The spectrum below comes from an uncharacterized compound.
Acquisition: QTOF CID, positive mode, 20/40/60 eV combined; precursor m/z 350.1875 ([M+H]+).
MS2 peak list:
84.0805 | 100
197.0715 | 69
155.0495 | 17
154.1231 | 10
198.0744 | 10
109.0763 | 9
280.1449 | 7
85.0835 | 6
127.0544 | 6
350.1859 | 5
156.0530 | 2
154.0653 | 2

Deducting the [M+H]+ adduct from the precursor gives 350.1875 - 1.0073 = 349.1802 Da.
10 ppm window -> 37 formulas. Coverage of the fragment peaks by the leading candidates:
C11H24FN9OS -1.8 ppm, 83%
C21H23N3O2 +3.4 ppm, 92%
C11H21F2N9O2 +4.6 ppm, 86%
C16H24ClN7 +5.9 ppm, 88%
C14H20FN9O +7.8 ppm, 92%
Rather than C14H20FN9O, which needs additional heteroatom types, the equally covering C21H23N3O2 is selected (+3.4 ppm, RDBE 12).
Assigned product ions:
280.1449 C17H18N3O+, loss of C4H6O
197.0715 C12H9N2O+, loss of C9H15NO
154.1231 C9H16NO+, loss of C12H8N2O
109.0763 C6H9N2+, loss of C15H15NO2
84.0805 C5H10N+, loss of C16H14N2O2; tetrahydropyridinium (piperidine type)
Substructure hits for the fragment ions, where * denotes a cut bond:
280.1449 *N1CCCCC1c1nnc(-c2ccc3ccccc3c2)o1
197.0715 *c1nnc(-c2ccc3ccccc3c2)o1
154.1231 *C1CCCCN1C(=O)C(C)C
84.0805 *C1CCCCN1*
Output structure CC(C)C(=O)N1CCCCC1c1nnc(-c2ccc3ccccc3c2)o1, formula C21H23N3O2.
